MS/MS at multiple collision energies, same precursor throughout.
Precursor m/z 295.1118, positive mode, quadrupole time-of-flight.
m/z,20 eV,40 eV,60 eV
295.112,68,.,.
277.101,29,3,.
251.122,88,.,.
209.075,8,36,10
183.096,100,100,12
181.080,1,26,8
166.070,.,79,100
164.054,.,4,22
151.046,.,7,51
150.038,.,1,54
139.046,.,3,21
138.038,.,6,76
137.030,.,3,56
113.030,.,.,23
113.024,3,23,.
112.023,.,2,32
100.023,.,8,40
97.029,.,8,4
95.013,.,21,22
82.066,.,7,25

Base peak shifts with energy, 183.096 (C9H15N2S+) first, then 166.070 (C9H12NS+) at the top of the ramp.
1. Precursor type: [M+H]+
2. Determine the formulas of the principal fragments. 277.101 C14H17N2O2S+, 251.122 C13H19N2OS+, 209.075 C10H13N2OS+, 183.096 C9H15N2S+, 181.080 C9H13N2S+, 166.070 C9H12NS+, 164.054 C9H10NS+, 151.046 C8H9NS+
3. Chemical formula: C14H18N2O3S
4. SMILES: C(=O)(N1CCC(c2nc(C)cs2)CC1)C1(C(=O)O)CC1
